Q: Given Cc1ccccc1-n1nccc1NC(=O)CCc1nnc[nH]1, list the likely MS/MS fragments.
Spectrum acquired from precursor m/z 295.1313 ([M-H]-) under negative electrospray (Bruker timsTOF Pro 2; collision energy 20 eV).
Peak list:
TALL [> 30 %]: 122.0363 295.1318 172.0885. MEDIUM [5–30 %]: 94.0421.
Ion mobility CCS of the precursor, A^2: 168.6
